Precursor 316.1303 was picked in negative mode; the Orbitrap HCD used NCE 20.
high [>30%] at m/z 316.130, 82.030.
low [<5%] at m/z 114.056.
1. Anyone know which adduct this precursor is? [M-H]-
2. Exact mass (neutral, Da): 317.1376
3. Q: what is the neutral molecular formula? C16H19N3O4
4. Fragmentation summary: 82.030 C4H4NO-
5. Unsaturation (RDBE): 9
6. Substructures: carboxylic acid; amide; pyrrolidine
7. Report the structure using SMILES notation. Cc1cc(-n2c(C)cc(C(=O)N3CCCC3C(=O)O)c2C)no1
